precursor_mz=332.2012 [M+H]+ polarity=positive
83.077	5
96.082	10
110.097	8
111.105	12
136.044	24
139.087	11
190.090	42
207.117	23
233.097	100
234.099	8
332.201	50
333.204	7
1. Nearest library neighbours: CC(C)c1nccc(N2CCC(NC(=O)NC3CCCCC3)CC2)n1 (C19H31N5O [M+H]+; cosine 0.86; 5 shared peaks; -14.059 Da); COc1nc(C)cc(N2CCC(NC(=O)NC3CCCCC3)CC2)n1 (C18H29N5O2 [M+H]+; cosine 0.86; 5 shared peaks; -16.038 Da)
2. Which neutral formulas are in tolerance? C15H29N3O3S (+2.9 ppm), C18H25F4N (+4.9 ppm), C20H29NOS (-9.2 ppm); 22 CHNOPSFCl formulas within 10 ppm
3. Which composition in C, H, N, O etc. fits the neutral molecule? C15H29N3O3S
4. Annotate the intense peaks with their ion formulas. 233.097 C9H17N2O3S+; 190.090 C8H16NO2S+; 136.044 C4H10NO2S+
5. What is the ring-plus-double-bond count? 3
6. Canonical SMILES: CS(=O)(=O)CCN1CCC(NC(=O)NC2CCCCC2)CC1
7. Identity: 1-cyclohexyl-3-[1-(2-methanesulfonylethyl)piperidin-4-yl]urea
8. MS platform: Bruker timsTOF Pro 2
9. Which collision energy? stepped 20/40/60 eV
10. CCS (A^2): 182.1
